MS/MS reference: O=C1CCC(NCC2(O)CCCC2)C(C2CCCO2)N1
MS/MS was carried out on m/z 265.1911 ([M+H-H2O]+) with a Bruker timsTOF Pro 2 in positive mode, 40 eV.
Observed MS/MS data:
mz_values = np.array([71.0499, 77.0391, 79.0546, 81.0702, 84.0447, 85.0654, 95.0496, 98.0611, 98.0970, 108.0449, 123.0824, 126.0918, 166.0879, 166.1241, 168.1028, 185.1293])
intensity_values = np.array([22, 5, 18, 45, 100, 25, 5, 56, 13, 4, 16, 9, 6, 17, 13, 8])
annotation = ["C4H7O+", "C6H5+", "C6H7+", "C6H9+", "C4H6NO+", "C5H9O+", "C6H7O+", "C5H8NO+", "C6H12N+", "C6H6NO+", "C8H11O+", "C7H12NO+", "C9H12NO2+", "C10H16NO+", "C9H14NO2+", "C9H17N2O2+"]
Ion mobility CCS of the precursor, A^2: 160.7
